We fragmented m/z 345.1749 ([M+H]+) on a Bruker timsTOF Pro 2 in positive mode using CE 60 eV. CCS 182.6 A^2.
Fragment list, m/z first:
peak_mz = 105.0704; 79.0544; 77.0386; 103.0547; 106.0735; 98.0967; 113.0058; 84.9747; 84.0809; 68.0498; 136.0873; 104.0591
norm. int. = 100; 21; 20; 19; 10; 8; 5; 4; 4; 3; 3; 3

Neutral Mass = 344.1671
Precursor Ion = C18H25N4OS+
Fragments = 105.0704 C8H9+, 103.0547 C8H7+, 98.0967 C6H12N+, 84.0809 C5H10N+, 79.0544 C6H7+, 77.0386 C6H5+, 68.0498 C4H6N+
Diagnostic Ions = 84.0809 = tetrahydropyridinium (piperidine type), 77.0386 = phenyl
Formula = C18H24N4OS
Rdbe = 9
Groups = amide, tertiary amine, benzene ring, piperidine
Smiles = C(=O)(NC1CCN(CCc2ccccc2)CC1)c1snnc1CC
